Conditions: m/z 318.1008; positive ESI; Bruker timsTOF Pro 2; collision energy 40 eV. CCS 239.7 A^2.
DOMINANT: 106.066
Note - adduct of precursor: [M+H]+. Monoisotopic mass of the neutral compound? 317.0931. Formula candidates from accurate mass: C9H15F4N5OS (+0.6 ppm), C16H16ClN3O2 (+1.3 ppm), C10H21Cl2N3O4 (+8.2 ppm), C19H12FN3O (-9.2 ppm), C7H17F2N7OS2 (+9.8 ppm); 56 CHNOPSFCl formulas within 10 ppm. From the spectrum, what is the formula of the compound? C16H16ClN3O2. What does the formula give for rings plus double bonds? 10. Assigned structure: O=C(NCCc1ccncc1)NC1COc2cccc(Cl)c21. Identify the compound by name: 3-(4-chloro-2,3-dihydro-1-benzofuran-3-yl)-1-[2-(pyridin-4-yl)ethyl]urea.
